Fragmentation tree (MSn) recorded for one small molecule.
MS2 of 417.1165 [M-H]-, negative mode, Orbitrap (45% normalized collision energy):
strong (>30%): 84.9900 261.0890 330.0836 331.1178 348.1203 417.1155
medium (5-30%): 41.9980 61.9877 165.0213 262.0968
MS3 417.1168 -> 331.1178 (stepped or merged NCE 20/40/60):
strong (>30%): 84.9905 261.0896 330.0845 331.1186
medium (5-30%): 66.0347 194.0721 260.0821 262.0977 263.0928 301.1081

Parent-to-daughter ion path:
C20H16F3N4O3- -(C3H2O3)-> C17H14F3N4-
Question: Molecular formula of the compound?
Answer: C20H17F3N4O3
Question: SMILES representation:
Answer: O=C(NCCO)c1cccc(-c2cc(Nc3ccc(OC(F)(F)F)cc3)ncn2)c1
Question: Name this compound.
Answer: GNF-5
